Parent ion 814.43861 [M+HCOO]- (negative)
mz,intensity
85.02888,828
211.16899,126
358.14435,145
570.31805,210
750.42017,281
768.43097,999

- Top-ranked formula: C43H63NO11
- Which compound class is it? Macrolides and analogues / Milbemycins
- State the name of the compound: selamectin
- 2D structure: COC1CC(OC2C(C)=CCC3CC(CC4(CCC(C)C(C5CCCCC5)O4)O3)OC(=O)C3C=C(C)C(=NO)C4OCC(=CC=CC2C)C34O)OC(C)C1O
- Which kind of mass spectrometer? Orbitrap ID-X
- Collision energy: 20% (normalized)
